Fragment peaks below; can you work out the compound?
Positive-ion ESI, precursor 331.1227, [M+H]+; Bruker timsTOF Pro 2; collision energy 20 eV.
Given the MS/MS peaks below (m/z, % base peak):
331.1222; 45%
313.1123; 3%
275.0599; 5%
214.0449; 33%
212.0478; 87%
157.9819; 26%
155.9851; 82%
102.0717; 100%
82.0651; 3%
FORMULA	C15H20ClFN2O3
NAME	[(2S,4S)-1-[5-chloro-6-(2-methylpropoxy)pyridine-3-carbonyl]-4-fluoropyrrolidin-2-yl]methanol
SMILES	CC(C)COc1ncc(C(=O)N2CC(F)CC2CO)cc1Cl
